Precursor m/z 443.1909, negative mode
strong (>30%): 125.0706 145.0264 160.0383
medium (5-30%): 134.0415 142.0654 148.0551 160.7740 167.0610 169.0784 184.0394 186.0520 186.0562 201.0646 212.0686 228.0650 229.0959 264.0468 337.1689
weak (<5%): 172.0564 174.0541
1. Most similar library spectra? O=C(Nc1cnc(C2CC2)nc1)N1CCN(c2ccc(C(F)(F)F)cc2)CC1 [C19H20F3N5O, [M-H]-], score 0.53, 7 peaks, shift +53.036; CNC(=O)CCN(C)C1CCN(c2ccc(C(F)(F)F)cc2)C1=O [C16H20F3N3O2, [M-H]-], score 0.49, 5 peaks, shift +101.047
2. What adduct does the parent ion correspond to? [M+HCOO]-
3. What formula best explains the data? C19H25F3N4O2
4. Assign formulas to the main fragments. 229.0959 C11H12F3N2-, 228.0650 C11H9F3NO-, 201.0646 C9H8F3N2-, 167.0610 C11H7N2-, 160.0383 C7H5F3N-, 145.0264 C7H4F3-, 142.0654 C10H8N-, 125.0706 C6H9N2O-
5. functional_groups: amide, aniline nitrogen, urea, benzene ring, piperidine, pyrrolidine, trifluoromethyl
6. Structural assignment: CC(=O)N1CCC(NC(=O)NC2CCN(c3ccccc3C(F)(F)F)C2)CC1
7. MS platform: Bruker timsTOF Pro 2
8. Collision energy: 60 eV
9. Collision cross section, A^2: 204.4
